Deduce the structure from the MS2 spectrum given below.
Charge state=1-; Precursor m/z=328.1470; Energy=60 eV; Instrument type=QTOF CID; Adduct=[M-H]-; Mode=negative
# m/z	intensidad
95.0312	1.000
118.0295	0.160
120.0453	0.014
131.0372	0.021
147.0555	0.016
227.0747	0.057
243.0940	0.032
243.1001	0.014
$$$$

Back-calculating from [M-H]-, 328.1470 + 1.0073 yields a neutral mass of 329.1543 Da.
Of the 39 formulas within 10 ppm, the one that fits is C18H20FN3O2 (+1.0 ppm, RDBE 10).
Assigned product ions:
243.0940 C14H12FN2O-, loss of C4H7NO
227.0747 C14H10FNO-, loss of C4H9N2O
118.0295 C7H4NO-, loss of C11H15FN2O
95.0312 C6H4F-, loss of C12H15N3O2
Observed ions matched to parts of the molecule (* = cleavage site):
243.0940 *NCc1cccc(NC(=O)c2ccc(F)cc2)c1
227.0747 *Cc1cccc(NC(=O)c2ccc(F)cc2)c1
95.0312 *c1ccc(F)cc1
Verdict: CC(C)NC(=O)NCc1cccc(NC(=O)c2ccc(F)cc2)c1 (formula C18H20FN3O2).
